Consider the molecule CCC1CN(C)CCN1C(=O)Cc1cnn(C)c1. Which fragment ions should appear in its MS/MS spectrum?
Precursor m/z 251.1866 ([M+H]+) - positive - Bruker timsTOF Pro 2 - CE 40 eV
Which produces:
86.096;0.278 (C5H12N+)
95.061;1.000 (C5H7N2+)
98.085;0.067 (C5H10N2+)
98.097;0.092 (C6H12N+)
112.112;0.111 (C7H14N+)
123.056;0.028 (C6H7N2O+)
127.124;0.079 (C7H15N2+)
129.139;0.376 (C7H17N2+)
180.113;0.021 (C9H14N3O+)
